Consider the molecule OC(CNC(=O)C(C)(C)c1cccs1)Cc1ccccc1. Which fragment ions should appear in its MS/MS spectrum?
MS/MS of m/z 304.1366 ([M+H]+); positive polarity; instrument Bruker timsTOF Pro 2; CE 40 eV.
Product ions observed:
(85.011,0.052)
(91.054,0.064)
(97.011,0.165)
(115.055,0.038)
(117.070,0.141)
(125.042,1.000)
CCS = 171.5
